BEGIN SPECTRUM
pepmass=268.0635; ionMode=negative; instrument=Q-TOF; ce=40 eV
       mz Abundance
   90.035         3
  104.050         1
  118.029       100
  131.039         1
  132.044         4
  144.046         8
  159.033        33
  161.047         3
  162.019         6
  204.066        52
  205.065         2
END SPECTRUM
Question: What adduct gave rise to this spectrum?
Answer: [M-H]-
Question: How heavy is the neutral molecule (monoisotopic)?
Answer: 269.0700
Question: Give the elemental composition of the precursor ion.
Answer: C12H11FNO5-
Question: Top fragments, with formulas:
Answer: 204.066 C11H10NO3-, 162.019 C8H4NO3-, 159.033 C9H5NO2-, 144.046 C9H6NO-, 132.044 C8H6NO-, 118.029 C7H4NO-
Question: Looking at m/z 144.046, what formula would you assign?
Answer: C9H6NO-
Question: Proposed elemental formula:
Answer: C12H12FNO5
Question: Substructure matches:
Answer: carboxylic acid, amide, benzene ring, aryl fluoride
Question: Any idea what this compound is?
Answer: 4-(1,4-dioxane-2-amido)-3-fluorobenzoic acid
Question: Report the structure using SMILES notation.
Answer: O=C(O)c1ccc(NC(=O)C2COCCO2)c(F)c1
